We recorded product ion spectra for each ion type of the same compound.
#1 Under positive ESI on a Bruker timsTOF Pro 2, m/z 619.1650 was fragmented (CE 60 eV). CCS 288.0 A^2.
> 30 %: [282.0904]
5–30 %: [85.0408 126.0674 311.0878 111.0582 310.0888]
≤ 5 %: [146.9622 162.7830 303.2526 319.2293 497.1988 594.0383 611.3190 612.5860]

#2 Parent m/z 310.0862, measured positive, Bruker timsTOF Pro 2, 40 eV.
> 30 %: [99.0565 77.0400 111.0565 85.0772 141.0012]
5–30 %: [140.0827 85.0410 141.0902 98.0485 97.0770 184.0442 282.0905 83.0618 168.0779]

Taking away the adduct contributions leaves 309.0789 from 619.1650 as [2M+H]+, 309.0789 from 310.0862 as [M+H]+.
What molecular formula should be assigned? C13H15N3O4S. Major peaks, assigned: from the [2M+H]+ precursor, 282.0904 C12H16N3O3S+, 126.0674 C5H8N3O+, 85.0408 C3H5N2O+. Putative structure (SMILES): O=C1NCC2CN(S(=O)(=O)c3ccccc3)CCN2C1=O.
